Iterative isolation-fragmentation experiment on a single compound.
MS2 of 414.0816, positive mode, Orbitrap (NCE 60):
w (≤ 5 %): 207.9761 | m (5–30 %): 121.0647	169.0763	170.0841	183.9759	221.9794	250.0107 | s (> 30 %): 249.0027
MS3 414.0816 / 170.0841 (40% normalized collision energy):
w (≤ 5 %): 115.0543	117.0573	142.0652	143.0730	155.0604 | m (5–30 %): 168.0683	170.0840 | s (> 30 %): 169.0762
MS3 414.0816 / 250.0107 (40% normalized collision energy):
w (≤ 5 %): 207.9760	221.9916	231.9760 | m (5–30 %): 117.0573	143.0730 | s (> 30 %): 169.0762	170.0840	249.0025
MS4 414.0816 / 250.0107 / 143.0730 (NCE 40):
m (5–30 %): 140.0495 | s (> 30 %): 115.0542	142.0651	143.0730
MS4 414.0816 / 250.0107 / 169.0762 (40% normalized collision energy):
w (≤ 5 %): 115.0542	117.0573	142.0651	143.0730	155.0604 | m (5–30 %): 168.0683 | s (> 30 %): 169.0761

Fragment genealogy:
C20H21BrN3O2+, minus C9H11BrNO2 gives C11H10N2+
C20H21BrN3O2+, minus C9H10NO2 gives C11H11BrN2+, minus CH2BrN gives C10H9N+
C20H21BrN3O2+, minus C9H10NO2 gives C11H11BrN2+, minus BrH2 gives C11H9N2+
1. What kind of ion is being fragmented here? [M+H]+
2. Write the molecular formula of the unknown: C20H20BrN3O2
3. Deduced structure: O=C(NCCc1ccc(O)cc1)C1CCC2=Nc3ccc(Br)cc3CN21
4. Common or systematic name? (Rac)-NMDAR antagonist 1
